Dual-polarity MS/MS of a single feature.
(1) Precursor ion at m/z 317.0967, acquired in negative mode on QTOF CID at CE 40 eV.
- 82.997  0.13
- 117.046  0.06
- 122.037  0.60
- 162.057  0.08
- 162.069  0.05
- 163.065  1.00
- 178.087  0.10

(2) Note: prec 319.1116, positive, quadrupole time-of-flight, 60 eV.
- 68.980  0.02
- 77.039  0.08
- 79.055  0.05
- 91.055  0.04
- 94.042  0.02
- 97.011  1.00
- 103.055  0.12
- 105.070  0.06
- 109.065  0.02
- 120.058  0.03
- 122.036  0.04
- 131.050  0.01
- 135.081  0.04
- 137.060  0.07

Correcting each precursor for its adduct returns 318.1040 from 317.0967 as [M-H]-; 318.1043 from 319.1116 as [M+H]+.
Molecular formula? C16H18N2O3S. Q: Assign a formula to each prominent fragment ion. from the [M-H]- precursor, 178.087 C10H12NO2-, 163.065 C9H9NO2-, 162.057 C9H8NO2-, 122.037 C7H6O2-, 82.997 C4H3S-. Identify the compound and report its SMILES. COc1cccc2c1OCC(NC(=O)NCc1cccs1)C2.
